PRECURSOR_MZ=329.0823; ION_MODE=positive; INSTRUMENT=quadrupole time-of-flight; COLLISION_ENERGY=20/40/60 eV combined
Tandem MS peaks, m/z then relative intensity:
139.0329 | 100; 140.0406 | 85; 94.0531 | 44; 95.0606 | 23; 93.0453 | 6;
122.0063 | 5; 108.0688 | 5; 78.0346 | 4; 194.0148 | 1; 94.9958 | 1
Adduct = [M+H]+
Formula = C14H12N6O2S
Name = 4-({[1-(1,3-dioxaindan-5-yl)-1H-1,2,3,4-tetrazol-5-yl]sulfanyl}methyl)pyridin-2-amine
Smiles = Nc1cc(CSc2nnnn2-c2ccc3c(c2)OCO3)ccn1
